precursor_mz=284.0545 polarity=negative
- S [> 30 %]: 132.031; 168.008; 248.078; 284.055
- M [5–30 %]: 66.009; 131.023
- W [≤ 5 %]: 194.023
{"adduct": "[M-H]-", "neutral_mass": "285.0629", "formula": "C10H12ClN5O3", "fragments": "248.078 C10H10N5O3-, 194.023 C7H5ClN5-, 168.008 C5H3ClN5-, 132.031 C5H2N5-, 131.023 C5HN5-", "neutral_losses": "ClH (hydrogen chloride) to 248.078", "class": "Purine 2-deoxyribonucleosides", "smiles": "Nc1nc(Cl)nc2c1ncn2C1CC(O)C(CO)O1", "name": "Cladribine", "instrument": "Orbitrap ID-X", "collision_energy": "merged NCE 20/30/60"}
